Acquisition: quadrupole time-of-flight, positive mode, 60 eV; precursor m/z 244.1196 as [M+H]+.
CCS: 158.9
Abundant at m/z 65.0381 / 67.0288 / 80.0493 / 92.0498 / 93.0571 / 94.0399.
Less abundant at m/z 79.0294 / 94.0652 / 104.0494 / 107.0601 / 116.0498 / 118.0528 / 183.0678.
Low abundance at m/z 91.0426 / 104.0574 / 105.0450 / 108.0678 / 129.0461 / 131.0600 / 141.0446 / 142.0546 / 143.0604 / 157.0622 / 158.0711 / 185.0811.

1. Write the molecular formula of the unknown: C12H13N5O
2. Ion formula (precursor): C12H14N5O+
3. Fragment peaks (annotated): 118.0528 C7H6N2+; 107.0601 C6H7N2+; 94.0652 C6H8N+; 94.0399 C4H4N3+; 93.0571 C6H7N+; 92.0498 C6H6N+; 80.0493 C5H6N+; 79.0294 C4H3N2+
4. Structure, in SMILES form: CN(Cc1cccnc1)C(=O)c1nccnc1N
